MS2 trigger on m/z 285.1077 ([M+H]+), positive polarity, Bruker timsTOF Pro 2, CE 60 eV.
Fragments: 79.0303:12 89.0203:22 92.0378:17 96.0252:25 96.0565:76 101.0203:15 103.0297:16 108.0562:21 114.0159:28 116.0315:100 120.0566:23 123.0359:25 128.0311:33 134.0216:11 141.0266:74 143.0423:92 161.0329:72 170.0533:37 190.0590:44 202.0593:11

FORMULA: C11H11F3N6
SMILES: Cc1cc(C(F)(F)F)nc(N2CC(c3nc[nH]n3)C2)n1
